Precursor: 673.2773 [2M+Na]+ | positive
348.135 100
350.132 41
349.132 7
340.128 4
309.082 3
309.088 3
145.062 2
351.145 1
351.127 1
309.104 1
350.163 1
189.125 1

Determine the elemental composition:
C17H24ClNO3
Molecular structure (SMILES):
CC(O)(CNC(=O)Cc1ccc(O)cc1Cl)C1CCCCC1
Instrument:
Bruker timsTOF Pro 2
Collision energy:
40 eV
Collision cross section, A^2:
253.1
